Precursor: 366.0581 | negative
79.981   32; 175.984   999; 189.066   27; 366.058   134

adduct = [M-H]-
candidate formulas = C16H10FN7OS (+0.6 ppm), C14H19ClFNO5S (-0.7 ppm), C10H15ClF5N5S (-0.8 ppm), C15H17N3O4S2 (-1.8 ppm), C14H15FN5O2PS (-3.9 ppm); 68 CHNOPSFCl formulas within 5 ppm
formula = C15H17N3O4S2
fragments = 175.984 C5H6NO2S2-, 79.981 H2NO2S-
groups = amide; sulfonamide; benzene ring; thiophene
smiles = c1(NC(=O)Cc2ccc(S(N)(=O)=O)s2)ccc(C(=O)NCC)cc1
instrument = Orbitrap ID-X
collision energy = NCE 15
